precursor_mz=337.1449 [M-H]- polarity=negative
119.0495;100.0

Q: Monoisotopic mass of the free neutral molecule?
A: 338.1518
Q: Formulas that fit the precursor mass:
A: C21H22O4 (+1.1 ppm), C12H16F2N10 (-1.7 ppm), C15H23N4O3P (+4.1 ppm); 23 CHNOPSFCl formulas within 5 ppm
Q: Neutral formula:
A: C21H22O4
Q: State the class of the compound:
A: Phenylpropanoids and polyketides > Linear 1,3-diarylpropanoids
Q: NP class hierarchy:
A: Shikimates and Phenylpropanoids / Flavonoids
Q: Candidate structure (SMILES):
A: COc1ccc(C(=O)C=Cc2ccc(O)cc2)c(O)c1CC=C(C)C
Q: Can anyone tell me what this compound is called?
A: 4-Hydroxyderricin
Q: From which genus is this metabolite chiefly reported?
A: Angelica
Q: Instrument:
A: Orbitrap ID-X
Q: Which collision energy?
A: 60% (normalized)
